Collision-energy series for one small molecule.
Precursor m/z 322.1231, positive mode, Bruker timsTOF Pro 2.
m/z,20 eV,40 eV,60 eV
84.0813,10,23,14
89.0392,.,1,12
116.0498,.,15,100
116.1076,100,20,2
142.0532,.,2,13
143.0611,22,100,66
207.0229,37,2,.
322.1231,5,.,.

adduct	[M+H]+
fragments	207.0229 C9H7N2O2S+, 143.0611 C9H7N2+, 116.1076 C6H14NO+, 84.0813 C5H10N+
formula	C15H19N3O3S
smiles	COC1CCN(S(=O)(=O)Nc2cccc3cccnc23)CC1
